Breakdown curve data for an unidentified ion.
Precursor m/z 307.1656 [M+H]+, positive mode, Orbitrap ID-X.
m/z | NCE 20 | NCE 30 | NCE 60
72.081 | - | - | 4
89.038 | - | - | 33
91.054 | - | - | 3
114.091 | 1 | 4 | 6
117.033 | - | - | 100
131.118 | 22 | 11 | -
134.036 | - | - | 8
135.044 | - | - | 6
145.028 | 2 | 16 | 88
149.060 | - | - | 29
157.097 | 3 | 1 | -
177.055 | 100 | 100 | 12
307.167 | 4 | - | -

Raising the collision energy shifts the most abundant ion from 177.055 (C10H9O3+) to 117.033 (C8H5O+).
1. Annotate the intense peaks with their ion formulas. 177.055 C10H9O3+; 149.060 C9H9O2+; 145.028 C9H5O2+; 131.118 C6H15N2O+; 117.033 C8H5O+; 89.038 C7H5+
2. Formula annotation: C16H22N2O4
3. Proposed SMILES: COc1cc(C=CC(=O)NCCCCNC(C)=O)ccc1O
